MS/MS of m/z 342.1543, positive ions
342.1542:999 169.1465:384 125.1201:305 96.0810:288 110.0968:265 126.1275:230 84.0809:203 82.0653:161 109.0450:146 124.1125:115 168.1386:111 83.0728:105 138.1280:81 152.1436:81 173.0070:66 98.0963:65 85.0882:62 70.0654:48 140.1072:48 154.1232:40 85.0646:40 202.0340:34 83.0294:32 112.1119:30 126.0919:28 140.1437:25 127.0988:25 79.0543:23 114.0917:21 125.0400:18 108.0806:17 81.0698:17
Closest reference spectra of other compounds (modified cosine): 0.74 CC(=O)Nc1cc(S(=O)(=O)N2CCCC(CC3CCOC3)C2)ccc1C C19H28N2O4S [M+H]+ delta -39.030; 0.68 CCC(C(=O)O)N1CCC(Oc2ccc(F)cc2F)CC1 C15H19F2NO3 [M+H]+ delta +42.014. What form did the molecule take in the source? [M+H]+. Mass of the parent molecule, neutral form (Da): 341.1461. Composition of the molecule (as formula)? C17H24FNO3S. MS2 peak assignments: 169.1465 C10H19NO+; 126.1275 C8H16N+; 125.1201 C8H15N+; 110.0968 C7H12N+; 109.0450 C7H6F+; 96.0810 C6H10N+; 84.0809 C5H10N+; 82.0653 C5H8N+. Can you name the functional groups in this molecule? sulfonamide; benzene ring; piperidine; aryl fluoride. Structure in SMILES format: Cc1cccc(S(=O)(=O)N2CCC(C3CCCOC3)CC2)c1F. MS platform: Bruker timsTOF Pro 2. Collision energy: 20/40/60 eV combined. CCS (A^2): 177.2.
